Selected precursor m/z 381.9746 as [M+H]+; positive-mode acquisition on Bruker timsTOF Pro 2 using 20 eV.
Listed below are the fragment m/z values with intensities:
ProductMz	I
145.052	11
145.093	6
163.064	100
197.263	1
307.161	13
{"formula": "C15H12BrNO4S", "smiles": "O=C(O)c1cccc2c1N(S(=O)(=O)c1ccc(Br)cc1)CC2"}
